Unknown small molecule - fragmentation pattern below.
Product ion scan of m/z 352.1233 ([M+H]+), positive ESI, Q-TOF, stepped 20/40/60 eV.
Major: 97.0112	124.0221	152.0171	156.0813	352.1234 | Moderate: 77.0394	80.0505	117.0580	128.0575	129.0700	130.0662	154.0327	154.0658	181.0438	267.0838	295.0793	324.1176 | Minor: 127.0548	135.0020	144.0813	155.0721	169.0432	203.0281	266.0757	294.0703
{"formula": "C18H17N5OS", "name": "4-cyclopropyl-5-{1-phenyl-1H,4H,5H,6H,7H-[1,2,3]triazolo[4,5-c]pyridine-5-carbonyl}-1,3-thiazole", "smiles": "O=C(c1scnc1C1CC1)N1CCc2c(nnn2-c2ccccc2)C1"}
